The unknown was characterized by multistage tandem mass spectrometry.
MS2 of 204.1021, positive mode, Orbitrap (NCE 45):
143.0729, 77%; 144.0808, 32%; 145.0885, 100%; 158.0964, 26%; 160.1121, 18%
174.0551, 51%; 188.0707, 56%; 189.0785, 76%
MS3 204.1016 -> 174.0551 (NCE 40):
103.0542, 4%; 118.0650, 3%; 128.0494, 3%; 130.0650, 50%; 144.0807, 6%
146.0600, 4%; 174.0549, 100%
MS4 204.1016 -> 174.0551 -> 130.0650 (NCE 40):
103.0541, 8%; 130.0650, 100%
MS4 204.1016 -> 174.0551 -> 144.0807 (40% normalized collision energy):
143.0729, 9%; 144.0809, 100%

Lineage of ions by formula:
C12H14NO2+ -(C2H6)-> C10H8NO2+ -(CO2)-> C9H8N+
Adduct: [M+H]+
Formula: C12H13NO2
Smiles: CC1=Nc2cccc(C(=O)O)c2C1(C)C
Name: 2,3,3-trimethyl-3H-indole-4-carboxylic acid
